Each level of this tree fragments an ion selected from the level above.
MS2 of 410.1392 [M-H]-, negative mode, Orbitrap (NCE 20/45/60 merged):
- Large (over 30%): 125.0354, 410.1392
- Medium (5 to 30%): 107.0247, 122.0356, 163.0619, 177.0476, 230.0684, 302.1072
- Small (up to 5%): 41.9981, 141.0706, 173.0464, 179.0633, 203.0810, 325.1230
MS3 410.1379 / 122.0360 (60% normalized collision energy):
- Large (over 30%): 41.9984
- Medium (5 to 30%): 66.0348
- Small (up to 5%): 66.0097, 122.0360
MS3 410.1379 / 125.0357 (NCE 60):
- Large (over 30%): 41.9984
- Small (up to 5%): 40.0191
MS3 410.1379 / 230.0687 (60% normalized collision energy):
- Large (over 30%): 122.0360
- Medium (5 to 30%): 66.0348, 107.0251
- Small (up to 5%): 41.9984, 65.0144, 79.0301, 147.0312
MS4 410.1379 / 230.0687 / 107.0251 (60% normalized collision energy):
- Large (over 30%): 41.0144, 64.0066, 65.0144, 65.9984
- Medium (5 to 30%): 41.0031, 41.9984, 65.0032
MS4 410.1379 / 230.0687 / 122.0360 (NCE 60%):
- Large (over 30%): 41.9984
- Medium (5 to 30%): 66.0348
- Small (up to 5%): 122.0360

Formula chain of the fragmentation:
C21H21ClN5O2-, minus C16H17ClN2O gives C5H4N3O-
C21H21ClN5O2-, minus C11H13Cl gives C10H8N5O2-, minus C5H5N3O gives C5H3N2O-
C21H21ClN5O2-, minus C11H13Cl gives C10H8N5O2-, minus C5H4N2O gives C5H4N3O-
{"formula": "C21H22ClN5O2", "smiles": "c1(=O)cc(C)[nH]c(-n2nc(C)cc2NC(=O)C2(c3ccc(Cl)cc3)CCCC2)n1"}
